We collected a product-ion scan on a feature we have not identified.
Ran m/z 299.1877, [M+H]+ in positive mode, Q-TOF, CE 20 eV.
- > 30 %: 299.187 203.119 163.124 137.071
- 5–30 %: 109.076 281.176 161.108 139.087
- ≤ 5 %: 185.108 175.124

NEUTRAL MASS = 298.1794
PRECURSOR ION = C17H23N4O+
FRAGMENTS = 281.176 C17H21N4+; 203.119 C12H15N2O+; 163.124 C10H15N2+; 137.071 C7H9N2O+; 109.076 C6H9N2+
NEUTRAL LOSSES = H2O (water) to 281.176
FORMULA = C17H22N4O
RDBE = 9
GROUPS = amide, aniline nitrogen, benzene ring, pyrrolidine, pyrazole
SMILES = Cc1cc(C)n(CC(=O)Nc2ccccc2N2CCCC2)n1
